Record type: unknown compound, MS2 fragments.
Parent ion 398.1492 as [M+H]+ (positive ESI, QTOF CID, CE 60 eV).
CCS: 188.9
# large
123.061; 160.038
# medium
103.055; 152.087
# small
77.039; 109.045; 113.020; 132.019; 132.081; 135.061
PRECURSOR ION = C19H20F4N3O2+
FORMULA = C19H19F4N3O2
RDBE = 10
SMILES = c1cc(F)c(F)c(F)c1NC(=O)CN(C)CC(=O)NCCc1ccc(F)cc1
